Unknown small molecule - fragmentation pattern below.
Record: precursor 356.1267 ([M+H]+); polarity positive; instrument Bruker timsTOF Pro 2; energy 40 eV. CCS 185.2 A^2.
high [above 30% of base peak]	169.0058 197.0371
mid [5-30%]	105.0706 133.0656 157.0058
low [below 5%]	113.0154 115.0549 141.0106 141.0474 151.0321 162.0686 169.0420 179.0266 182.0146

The [M+H]+ assignment implies a neutral mass of 356.1267 - 1.0073 = 355.1194 Da.
80 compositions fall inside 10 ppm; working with C17H22ClNO5 (+2.2 ppm; RDBE 7).
Explaining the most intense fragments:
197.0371 C10H10ClO2+, loss of C7H13NO3
169.0420 C9H10ClO+, loss of C8H13NO4
169.0058 C8H6ClO2+, loss of C9H17NO3
157.0058 C7H6ClO2+, loss of C10H17NO3
141.0106 C7H6ClO+, loss of C10H17NO4
133.0656 C9H9O+, loss of C8H14ClNO4
105.0706 C8H9+, loss of C9H14ClNO5
Note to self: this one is O=C(O)CC1(NCc2cc(Cl)c3c(c2)OCCCO3)CCOCC1, C17H22ClNO5.
